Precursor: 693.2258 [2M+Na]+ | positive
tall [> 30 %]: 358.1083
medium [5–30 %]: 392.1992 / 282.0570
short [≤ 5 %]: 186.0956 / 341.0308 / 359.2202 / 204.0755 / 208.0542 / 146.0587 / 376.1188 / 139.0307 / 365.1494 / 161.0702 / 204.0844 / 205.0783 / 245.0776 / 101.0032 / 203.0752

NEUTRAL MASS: 335.1191
FORMULA: C17H21NO4S
SMILES: CCCOc1ccc2cc(S(=O)(=O)N3CCOCC3)ccc2c1
INSTRUMENT: Bruker timsTOF Pro 2
COLLISION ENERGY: 60 eV
CCS: 254.6
